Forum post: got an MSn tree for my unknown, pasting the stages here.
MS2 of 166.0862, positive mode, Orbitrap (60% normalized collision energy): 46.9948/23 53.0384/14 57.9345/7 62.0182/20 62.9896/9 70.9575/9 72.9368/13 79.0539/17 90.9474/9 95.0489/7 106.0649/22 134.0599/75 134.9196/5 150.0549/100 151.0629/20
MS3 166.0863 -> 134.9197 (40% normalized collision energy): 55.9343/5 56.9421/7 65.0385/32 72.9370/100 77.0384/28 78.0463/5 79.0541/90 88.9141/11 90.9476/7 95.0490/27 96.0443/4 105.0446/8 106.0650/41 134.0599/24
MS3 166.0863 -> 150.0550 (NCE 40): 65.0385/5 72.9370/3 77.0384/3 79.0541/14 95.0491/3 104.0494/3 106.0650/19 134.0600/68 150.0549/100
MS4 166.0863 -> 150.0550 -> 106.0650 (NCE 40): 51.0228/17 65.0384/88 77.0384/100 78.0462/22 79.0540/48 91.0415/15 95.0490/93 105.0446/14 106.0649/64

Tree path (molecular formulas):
C9H12NO2+ -(CH4)-> C8H8NO2+ -(CO2)-> C7H8N+
Precursor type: [M+H-H2O]+
Q: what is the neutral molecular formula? C9H13NO3
Proposed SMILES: O=C(O)C1(C(=O)NC2CC2)CCC1
